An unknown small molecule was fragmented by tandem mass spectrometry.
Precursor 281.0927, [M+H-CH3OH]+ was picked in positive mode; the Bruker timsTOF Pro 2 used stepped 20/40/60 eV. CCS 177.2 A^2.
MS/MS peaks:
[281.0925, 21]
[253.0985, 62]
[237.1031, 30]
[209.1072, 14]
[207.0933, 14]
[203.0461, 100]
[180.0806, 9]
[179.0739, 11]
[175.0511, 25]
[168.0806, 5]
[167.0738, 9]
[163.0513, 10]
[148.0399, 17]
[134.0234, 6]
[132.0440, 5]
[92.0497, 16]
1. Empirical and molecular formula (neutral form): C17H16N2O4
2. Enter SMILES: c1c(NC(=O)C(OC)c2ccccc2)ccc2c1oc(=O)n2C
